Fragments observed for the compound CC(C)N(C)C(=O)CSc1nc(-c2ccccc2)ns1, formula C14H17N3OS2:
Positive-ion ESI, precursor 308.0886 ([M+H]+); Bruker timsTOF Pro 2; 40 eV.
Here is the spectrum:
{"peaks": [[103.9631,100],[104.0505,24],[207.0054,19],[163.0331,16],[76.9527,13],[104.0176,11],[86.0972,10],[146.0647,9],[136.0223,9],[72.0815,6],[234.9998,5],[114.0921,5]]}
Collision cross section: 169.8
